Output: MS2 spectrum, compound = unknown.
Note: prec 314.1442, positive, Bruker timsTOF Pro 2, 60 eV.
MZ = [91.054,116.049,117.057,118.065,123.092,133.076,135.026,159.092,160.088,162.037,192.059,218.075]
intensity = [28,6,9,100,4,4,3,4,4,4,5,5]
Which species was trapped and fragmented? [M+H]+
Formula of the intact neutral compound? C16H19N5S
Compound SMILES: Cc1ccc(-c2nnc(SCCn3nc(C)cc3C)[nH]2)cc1
